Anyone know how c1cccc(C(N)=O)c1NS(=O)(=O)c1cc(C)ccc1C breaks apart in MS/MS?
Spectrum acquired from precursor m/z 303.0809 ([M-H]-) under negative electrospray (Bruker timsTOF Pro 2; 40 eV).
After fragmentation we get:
- S, above 30% of base peak: 303.082 [C15H15N2O3S-] 285.071 [C15H13N2O2S-] 260.076 [C14H14NO2S-] 196.114 151.023 [C8H7OS-] 117.046 [C7H5N2-] 92.052 [C6H6N-] 91.043 [C6H5N-]
